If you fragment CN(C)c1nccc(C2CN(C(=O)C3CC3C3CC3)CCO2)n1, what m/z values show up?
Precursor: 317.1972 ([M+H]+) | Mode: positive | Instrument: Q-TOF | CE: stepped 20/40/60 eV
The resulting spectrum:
> 30 %: [152.1076	209.1403	317.1980]
5–30 %: [79.0543	81.0700	109.0655	111.0684	124.0870	138.1031	166.0981]
≤ 5 %: [77.0386	97.0765	98.0604	122.0717	136.0851	154.0998]
CCS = 181.8
